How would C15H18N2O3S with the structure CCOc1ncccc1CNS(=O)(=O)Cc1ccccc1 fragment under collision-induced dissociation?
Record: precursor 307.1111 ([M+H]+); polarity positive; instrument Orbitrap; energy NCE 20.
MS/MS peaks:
108.0442,100 [C6H6NO+] 91.0540,26 [C7H7+] 307.1111,24 [C15H19N2O3S+] 108.0806,10 [C7H10N+] 136.0756,10 [C8H10NO+] 215.1180,6 153.0116,3 [C6H5N2OS+]
